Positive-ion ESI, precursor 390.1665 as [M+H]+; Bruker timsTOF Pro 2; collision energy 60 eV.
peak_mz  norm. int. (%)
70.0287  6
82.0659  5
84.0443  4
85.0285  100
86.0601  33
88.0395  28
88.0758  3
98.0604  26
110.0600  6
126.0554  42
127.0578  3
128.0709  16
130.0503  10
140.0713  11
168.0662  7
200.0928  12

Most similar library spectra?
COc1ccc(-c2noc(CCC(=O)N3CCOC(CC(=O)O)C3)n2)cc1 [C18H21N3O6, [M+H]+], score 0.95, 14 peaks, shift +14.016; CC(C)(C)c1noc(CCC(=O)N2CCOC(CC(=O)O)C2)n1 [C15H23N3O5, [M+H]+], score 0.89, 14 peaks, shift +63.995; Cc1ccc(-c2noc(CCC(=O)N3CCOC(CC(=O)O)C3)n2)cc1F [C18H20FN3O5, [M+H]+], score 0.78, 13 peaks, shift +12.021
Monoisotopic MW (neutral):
389.1587
Which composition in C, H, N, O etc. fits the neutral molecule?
C19H23N3O6
What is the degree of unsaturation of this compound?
10
Candidate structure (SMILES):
CCOc1ccc(-c2noc(CCC(=O)N3CCOC(CC(=O)O)C3)n2)cc1
